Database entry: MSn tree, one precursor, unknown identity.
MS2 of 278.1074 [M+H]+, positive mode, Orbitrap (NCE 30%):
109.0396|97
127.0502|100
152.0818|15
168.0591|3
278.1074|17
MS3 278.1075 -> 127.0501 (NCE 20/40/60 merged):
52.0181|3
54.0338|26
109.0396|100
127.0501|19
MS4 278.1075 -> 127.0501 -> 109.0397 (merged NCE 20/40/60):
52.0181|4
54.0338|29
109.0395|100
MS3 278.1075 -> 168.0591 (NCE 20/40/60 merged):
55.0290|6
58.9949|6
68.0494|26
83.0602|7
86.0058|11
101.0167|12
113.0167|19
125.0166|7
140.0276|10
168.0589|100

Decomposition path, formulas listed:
C12H16N5OS+ -(C5H6N2O)-> C7H10N3S+
1. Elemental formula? C12H15N5OS
2. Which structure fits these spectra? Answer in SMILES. Cn1ccc(C(=O)N2CCN(c3nccs3)CC2)n1
